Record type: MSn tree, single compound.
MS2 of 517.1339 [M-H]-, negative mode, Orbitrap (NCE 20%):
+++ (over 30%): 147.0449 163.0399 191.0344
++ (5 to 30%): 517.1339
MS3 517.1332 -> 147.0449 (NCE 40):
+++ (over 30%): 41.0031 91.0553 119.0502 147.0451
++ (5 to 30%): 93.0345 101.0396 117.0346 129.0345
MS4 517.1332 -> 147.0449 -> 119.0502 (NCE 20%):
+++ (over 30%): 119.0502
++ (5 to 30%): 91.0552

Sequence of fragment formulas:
C25H25O12- -(C16H18O10)-> C9H7O2- -(CO)-> C8H7O-
{"formula": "C25H26O12", "smiles": "O=C(C=Cc1ccc(O)cc1)OCC1=CC2OC(=O)C3=COC(OC4OC(CO)C(O)C(O)C4O)C1C32", "name": "10-O-Coumaroyl-10-O-deacetylasperuloside"}
